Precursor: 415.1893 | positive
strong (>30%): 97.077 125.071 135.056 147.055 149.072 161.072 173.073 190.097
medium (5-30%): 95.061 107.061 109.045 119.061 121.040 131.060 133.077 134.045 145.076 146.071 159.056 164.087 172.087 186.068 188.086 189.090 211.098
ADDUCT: [M+H]+
CANDIDATE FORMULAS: C17H32FO8P (+0.3 ppm), C28H27FS (+0.7 ppm), C20H23FN6O3 (+1.1 ppm); 125 CHNOPSFCl formulas within 10 ppm
FORMULA: C20H23FN6O3
RDBE: 12
SMILES: NC(=O)c1cccnc1N1CCN(C(=O)CNC(=O)NCc2ccc(F)cc2)CC1
NAME: 2-{4-[2-({[(4-fluorophenyl)methyl]carbamoyl}amino)acetyl]piperazin-1-yl}pyridine-3-carboxamide
INSTRUMENT: Bruker timsTOF Pro 2
COLLISION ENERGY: 60 eV
CCS: 191.0
